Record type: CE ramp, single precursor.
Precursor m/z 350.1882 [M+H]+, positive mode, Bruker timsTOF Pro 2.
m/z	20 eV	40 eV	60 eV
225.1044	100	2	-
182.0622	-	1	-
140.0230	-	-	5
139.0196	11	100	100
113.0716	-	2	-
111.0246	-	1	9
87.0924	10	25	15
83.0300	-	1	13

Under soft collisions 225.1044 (C11H14FN2O2+) leads; under hard collisions 139.0196 (C7H4FO2+) leads.
{"fragments": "225.1044 C11H14FN2O2+, 139.0196 C7H4FO2+, 87.0924 C4H11N2+, 83.0300 C5H4F+", "formula": "C18H24FN3O3", "smiles": "O=C(NC1CCCCC1)N1CCN(C(=O)c2ccc(O)cc2F)CC1"}
